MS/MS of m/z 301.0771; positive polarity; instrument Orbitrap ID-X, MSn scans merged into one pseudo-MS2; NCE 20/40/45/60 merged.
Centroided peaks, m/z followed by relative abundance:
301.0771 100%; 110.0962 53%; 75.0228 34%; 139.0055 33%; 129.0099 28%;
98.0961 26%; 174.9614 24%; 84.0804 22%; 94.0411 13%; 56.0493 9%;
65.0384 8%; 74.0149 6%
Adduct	[M+H]+
Precursor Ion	C13H18ClN2O2S+
Formula	C13H17ClN2O2S
Groups	tertiary amine; sulfonamide; benzene ring; pyrrolidine; aryl chloride
Smiles	O=S(=O)(c1cccc(Cl)c1)N1CC(N2CCCC2)C1
